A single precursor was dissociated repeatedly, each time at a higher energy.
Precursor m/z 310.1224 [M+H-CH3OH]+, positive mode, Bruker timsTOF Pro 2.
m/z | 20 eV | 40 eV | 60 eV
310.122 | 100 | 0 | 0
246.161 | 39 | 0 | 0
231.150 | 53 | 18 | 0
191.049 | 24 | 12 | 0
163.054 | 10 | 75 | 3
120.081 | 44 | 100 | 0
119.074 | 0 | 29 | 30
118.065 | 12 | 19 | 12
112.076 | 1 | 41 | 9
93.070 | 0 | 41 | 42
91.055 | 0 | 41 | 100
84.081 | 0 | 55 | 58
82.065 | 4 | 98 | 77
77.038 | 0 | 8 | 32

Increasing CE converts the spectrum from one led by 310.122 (C14H20N3O3S+) to one led by 91.055 (C7H7+).
Formula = C15H23N3O4S
Smiles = COCc1ccc(CNC(=O)C2CCN(S(N)(=O)=O)CC2)cc1
